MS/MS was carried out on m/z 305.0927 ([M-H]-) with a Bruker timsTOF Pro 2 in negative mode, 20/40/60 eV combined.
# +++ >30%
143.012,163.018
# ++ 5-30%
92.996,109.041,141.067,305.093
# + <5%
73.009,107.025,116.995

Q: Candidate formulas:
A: C13H14F4N2O2 (+2.7 ppm), C16H19O4P (-6.9 ppm), C12H16F2N2O5 (-9.0 ppm); 52 CHNOPSFCl formulas within 10 ppm
Q: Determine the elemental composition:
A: C13H14F4N2O2
Q: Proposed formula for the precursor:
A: C13H13F4N2O2-
Q: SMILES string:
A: COC1CNCC1NC(=O)c1cccc(C(F)(F)F)c1F
